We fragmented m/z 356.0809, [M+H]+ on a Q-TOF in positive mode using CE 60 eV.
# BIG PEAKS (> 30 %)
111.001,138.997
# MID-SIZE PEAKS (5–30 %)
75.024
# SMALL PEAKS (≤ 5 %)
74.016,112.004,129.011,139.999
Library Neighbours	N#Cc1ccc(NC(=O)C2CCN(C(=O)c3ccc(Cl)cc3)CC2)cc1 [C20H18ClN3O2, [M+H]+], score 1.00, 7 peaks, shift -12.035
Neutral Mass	355.0724
Candidate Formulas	C18H14ClN3O3 (+3.5 ppm), C21H10FN3O2 (-5.9 ppm), C8H17F4N5O2S2 (-6.6 ppm), C18H17Cl2F2N (+8.5 ppm); 112 CHNOPSFCl formulas within 10 ppm
Formula	C18H14ClN3O3
Fragments	111.001 C6H4Cl+; 75.024 C6H3+; 74.016 C6H2+
Smiles	Cc1cc(C(=O)Nc2ccccc2NC(=O)c2ccc(Cl)cc2)on1
